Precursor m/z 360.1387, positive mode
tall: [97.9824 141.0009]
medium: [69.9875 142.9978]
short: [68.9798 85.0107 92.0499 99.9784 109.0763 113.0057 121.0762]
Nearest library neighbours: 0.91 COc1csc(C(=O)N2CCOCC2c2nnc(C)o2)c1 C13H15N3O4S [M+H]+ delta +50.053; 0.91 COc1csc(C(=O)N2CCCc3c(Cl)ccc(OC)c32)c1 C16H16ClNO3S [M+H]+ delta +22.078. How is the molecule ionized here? [M+H]+. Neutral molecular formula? C18H21N3O3S. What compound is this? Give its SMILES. COc1csc(C(=O)N2CCCC(C(=O)Nc3ccc(C)cn3)C2)c1. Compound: 1-(4-methoxythiophene-2-carbonyl)-N-(5-methylpyridin-2-yl)piperidine-3-carboxamide. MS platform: Bruker timsTOF Pro 2. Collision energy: 60 eV. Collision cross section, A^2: 185.0.
